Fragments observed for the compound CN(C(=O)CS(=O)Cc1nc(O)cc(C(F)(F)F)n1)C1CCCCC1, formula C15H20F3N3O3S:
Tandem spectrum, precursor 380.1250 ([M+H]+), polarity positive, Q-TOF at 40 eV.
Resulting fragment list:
120.012	999	C3H6NO2S+
206.054	774
224.994	504	C6H4F3N2O2S+
83.086	318	C6H11+
221.000	253	C7H4F3N2OS+
102.002	250
74.061	165	C3H8NO+
140.108	157	C8H14NO+
179.043	136	C6H6F3N2O+
202.090	121	C9H16NO2S+
112.113	113	C7H14N+
178.035	61
165.028	58
155.131	54	C9H17NO+
122.009	54
88.970	43	C2HO2S+
98.061	42	C5H8NO+
248.994	40	C8H4F3N2O2S+
112.077	38	C6H10NO+
223.014	36
